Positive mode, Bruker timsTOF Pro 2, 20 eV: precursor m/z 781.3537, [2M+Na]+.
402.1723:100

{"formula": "C20H29NO4S"}
